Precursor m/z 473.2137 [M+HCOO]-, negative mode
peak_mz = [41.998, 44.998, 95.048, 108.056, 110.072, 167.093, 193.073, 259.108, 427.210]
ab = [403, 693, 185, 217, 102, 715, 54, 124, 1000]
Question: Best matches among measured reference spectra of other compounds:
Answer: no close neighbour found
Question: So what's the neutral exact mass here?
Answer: 428.2172
Question: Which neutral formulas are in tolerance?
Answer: C23H35Cl2FN2 (-1.5 ppm), C16H29ClN10O2 (-2.0 ppm), C21H28N6O4 (-4.0 ppm); 61 CHNOPSFCl formulas within 5 ppm
Question: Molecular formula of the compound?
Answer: C21H28N6O4
Question: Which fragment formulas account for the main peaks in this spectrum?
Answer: 259.108 C14H15N2O3-; 167.093 C7H11N4O-; 108.056 C5H6N3-; 95.048 C4H5N3-; 41.998 CNO-
Question: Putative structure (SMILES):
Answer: CNC(=O)Cn1nc(NC(=O)NC(C)c2ccc(OCC(=O)NC3CC3)cc2)cc1C
Question: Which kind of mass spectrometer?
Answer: Orbitrap ID-X
Question: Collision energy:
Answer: merged NCE 15/20/60
